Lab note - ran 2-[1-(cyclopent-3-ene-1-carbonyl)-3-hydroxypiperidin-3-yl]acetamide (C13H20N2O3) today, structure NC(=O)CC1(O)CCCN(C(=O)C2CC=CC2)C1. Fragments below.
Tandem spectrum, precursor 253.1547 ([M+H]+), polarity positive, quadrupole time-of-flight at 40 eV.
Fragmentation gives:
mz=67.055 int=7 C5H7+; mz=81.058 int=2 C5H7N+; mz=81.070 int=2 C6H9+; mz=82.066 int=11 C5H8N+; mz=96.082 int=100 C6H10N+; mz=112.076 int=4 C6H10NO+; mz=124.076 int=24 C7H10NO+; mz=141.103 int=15 C7H13N2O+; mz=142.087 int=3 C7H12NO2+
CCS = 154.6
